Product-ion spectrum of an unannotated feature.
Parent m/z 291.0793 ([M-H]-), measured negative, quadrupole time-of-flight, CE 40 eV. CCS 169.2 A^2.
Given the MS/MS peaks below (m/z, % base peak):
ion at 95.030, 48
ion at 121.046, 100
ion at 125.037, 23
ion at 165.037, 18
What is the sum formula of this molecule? C14H13FN2O4. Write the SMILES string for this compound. Cc1cc(C(=O)NC(CC(=O)O)c2ccc(F)cc2)on1.
